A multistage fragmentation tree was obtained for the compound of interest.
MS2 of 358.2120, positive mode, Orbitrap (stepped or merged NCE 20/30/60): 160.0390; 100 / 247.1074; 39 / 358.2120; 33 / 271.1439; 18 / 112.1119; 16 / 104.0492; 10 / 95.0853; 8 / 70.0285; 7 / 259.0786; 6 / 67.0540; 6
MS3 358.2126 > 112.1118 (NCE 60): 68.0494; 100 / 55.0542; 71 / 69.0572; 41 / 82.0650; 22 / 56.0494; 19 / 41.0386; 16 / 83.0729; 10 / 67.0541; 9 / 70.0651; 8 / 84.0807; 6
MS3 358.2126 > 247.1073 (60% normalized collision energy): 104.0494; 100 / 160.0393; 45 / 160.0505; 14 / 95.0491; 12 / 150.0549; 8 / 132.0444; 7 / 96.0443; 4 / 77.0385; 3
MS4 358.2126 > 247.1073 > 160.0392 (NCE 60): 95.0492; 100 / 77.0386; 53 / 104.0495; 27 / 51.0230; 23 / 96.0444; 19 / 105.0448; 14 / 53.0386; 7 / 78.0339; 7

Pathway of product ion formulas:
C20H28N3O3+ -(C13H14N2O3)-> C7H14N+
C20H28N3O3+ -(C7H13N)-> C13H15N2O3+ -(C4H9NO)-> C9H6NO2+
{"adduct": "[M+H]+", "formula": "C20H27N3O3", "smiles": "C1CN(C(=O)c2ccc(NC(=O)N3CCC(C4CC4)C3)c(C)c2)CCO1"}
